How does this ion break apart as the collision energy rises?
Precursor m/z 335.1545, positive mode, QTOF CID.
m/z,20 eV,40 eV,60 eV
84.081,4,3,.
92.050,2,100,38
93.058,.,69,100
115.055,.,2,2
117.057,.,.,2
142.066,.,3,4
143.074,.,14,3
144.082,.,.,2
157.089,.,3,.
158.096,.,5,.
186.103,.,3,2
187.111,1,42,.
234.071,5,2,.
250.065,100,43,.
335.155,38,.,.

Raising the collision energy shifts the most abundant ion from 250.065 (C11H12N3O2S+) to 93.058 (C6H7N+).
adduct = [M+H]+
fragments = 250.065 C11H12N3O2S+; 93.058 C6H7N+; 92.050 C6H6N+
formula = C16H22N4O2S
name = N-cyclopropyl-N-ethyl-3,5-dimethyl-1-[(pyridin-3-yl)methyl]-1H-pyrazole-4-sulfonamide
smiles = CCN(C1CC1)S(=O)(=O)c1c(C)nn(Cc2cccnc2)c1C
